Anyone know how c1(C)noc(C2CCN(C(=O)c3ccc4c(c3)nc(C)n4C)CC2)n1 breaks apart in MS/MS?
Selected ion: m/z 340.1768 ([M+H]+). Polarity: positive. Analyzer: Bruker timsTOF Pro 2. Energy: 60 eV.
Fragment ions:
77.0398: I = 3 "C6H5+"
104.0504: I = 22
130.0535: I = 23 "C8H6N2+"
145.0770: I = 100 "C9H9N2+"
146.0844: I = 50 "C9H10N2+"
160.1001: I = 4
202.0986: I = 17 "C11H12N3O+"
Ion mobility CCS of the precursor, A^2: 193.5
